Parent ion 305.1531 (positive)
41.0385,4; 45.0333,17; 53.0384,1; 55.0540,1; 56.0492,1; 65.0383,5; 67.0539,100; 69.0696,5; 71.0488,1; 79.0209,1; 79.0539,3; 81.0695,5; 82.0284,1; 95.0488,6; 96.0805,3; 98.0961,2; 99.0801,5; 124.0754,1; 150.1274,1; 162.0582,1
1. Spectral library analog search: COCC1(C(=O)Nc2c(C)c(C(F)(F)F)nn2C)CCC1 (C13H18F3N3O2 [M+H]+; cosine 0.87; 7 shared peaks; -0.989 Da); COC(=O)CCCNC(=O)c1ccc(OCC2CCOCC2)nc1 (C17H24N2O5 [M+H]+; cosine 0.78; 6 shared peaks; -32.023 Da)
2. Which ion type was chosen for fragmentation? [M+H]+
3. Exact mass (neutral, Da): 304.1457
4. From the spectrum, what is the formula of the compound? C13H24N2O4S
5. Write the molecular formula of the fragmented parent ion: C13H25N2O4S+
6. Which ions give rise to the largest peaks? 99.0801 C6H11O+, 95.0488 C6H7O+, 81.0695 C6H9+, 69.0696 C5H9+, 67.0539 C5H7+, 65.0383 C5H5+, 45.0333 C2H5O+, 41.0385 C3H5+
7. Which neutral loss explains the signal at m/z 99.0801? C7H14N2O3S
8. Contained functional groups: amide, methoxy, sulfonamide, pyrrolidine
9. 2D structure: COCC1(C(=O)N2CC(C)C(CS(N)(=O)=O)C2)CCC1
10. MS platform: Orbitrap ID-X
11. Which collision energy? NCE 60
